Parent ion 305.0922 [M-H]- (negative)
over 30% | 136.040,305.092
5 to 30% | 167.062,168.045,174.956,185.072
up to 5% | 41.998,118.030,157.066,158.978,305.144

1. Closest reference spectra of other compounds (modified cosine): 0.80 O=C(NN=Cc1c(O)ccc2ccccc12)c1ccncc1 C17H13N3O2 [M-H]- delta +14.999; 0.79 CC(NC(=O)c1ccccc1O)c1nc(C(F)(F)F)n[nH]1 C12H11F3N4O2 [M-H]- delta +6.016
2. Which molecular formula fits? C18H14N2O3
3. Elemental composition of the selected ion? C18H13N2O3-
4. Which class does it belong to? Naphthols and derivatives
5. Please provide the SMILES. O=C(NN=Cc1c(O)ccc2ccccc12)c1ccccc1O
6. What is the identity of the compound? HNASH
7. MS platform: Orbitrap ID-X
8. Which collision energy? NCE 20%
